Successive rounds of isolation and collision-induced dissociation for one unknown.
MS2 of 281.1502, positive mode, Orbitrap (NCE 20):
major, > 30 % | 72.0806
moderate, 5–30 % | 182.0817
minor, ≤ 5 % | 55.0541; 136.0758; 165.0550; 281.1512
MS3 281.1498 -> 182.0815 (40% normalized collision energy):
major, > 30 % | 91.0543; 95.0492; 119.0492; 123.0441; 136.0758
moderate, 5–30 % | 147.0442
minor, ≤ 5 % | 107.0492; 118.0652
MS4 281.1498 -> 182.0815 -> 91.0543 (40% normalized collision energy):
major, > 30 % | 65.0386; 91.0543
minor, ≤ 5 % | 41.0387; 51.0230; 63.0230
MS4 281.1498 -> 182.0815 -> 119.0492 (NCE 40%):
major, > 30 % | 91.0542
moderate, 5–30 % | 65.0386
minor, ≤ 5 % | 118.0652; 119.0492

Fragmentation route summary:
C14H21N2O4+ -(C5H9NO)-> C9H12NO3+ -(C2H5NO3)-> C7H7+
C14H21N2O4+ -(C5H9NO)-> C9H12NO3+ -(CH5NO2)-> C8H7O+
Q: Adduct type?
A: [M+H]+
Q: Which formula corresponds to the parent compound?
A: C14H20N2O4
Q: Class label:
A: Amino acids, peptides, and analogues
Q: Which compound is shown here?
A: Val-Tyr
Q: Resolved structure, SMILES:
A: NC(C(=O)NC(Cc1ccc(O)cc1)C(=O)O)C(C)C
